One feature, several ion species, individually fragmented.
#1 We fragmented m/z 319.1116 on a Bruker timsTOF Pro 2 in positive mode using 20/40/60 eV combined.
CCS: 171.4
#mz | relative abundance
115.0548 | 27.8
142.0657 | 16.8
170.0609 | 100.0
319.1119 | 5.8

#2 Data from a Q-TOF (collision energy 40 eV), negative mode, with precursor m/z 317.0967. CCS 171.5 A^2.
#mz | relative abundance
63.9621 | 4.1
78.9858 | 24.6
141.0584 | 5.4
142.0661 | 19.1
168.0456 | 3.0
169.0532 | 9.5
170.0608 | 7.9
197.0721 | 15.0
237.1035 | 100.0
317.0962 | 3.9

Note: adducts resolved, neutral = 318.1043 from 319.1116 as [M+H]+; 318.1040 from 317.0967 as [M-H]-.
FORMULA: C16H18N2O3S
FRAGMENTS: from the [M+H]+ precursor, 170.0609 C11H8NO+, 142.0657 C10H8N+
SMILES: c1(-c2ccccc2)c[nH]cc1C(=O)N1CCC(S(C)(=O)=O)C1
NAME: 3-(3-methanesulfonylpyrrolidine-1-carbonyl)-4-phenyl-1H-pyrrole
